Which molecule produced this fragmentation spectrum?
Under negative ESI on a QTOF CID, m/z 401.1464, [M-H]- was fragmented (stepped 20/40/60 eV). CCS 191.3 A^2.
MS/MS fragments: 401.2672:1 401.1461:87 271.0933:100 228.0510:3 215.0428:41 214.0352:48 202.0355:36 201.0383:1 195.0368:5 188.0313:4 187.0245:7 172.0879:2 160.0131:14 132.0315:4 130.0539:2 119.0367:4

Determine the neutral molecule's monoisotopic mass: 402.1528
Precursor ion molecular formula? C18H16F3N8-
What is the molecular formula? C18H17F3N8
What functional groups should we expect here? tertiary amine; benzene ring; piperazine; imidazole; pyrimidine; trifluoromethyl
In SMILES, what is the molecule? C1CN(c2cc(C(F)(F)F)nc3ncnn23)CCN1Cc1nc2ccccc2[nH]1
